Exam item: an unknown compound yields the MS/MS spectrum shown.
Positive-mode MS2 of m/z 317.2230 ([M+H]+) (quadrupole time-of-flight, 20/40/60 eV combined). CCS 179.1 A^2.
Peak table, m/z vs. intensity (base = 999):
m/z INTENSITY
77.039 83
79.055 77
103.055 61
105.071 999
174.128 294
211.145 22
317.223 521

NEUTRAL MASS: 316.2151
DIAGNOSTIC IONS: 77.039 = phenyl
FORMULA: C19H28N2O2
RDBE: 7
GROUPS: amide; tertiary amine; benzene ring; pyrrolidine
SMILES: Cc1ccccc1CN1CCCC1C(=O)NCC1CCOCC1
